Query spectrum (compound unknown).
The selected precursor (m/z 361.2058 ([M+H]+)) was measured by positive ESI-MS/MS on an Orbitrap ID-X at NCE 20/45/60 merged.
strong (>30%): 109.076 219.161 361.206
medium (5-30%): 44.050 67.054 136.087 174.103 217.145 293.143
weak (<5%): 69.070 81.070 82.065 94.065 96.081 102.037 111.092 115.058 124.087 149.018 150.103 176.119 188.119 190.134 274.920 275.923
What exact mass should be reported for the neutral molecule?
360.1984
Elemental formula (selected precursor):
C19H29N4OS+
If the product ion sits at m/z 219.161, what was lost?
C7H10OS
Write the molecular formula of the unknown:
C19H28N4OS
Proposed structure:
Cc1ncnc(N2CC3CN(C(=O)CSC4CCCC4)CC3C2)c1C
